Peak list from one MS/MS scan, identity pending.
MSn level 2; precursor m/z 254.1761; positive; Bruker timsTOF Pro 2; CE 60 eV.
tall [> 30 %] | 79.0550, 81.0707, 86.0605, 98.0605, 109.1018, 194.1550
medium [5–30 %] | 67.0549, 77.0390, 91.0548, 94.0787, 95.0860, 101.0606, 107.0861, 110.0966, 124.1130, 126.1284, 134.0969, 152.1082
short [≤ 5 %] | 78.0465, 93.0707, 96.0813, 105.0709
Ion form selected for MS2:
[M+H]+
Deduce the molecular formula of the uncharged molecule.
C14H23NO3
Contained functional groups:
ester, amide, methoxy, pyrrolidine
Connectivity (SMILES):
COC(=O)CCCC(=O)N1CCC2(CCCC2)C1
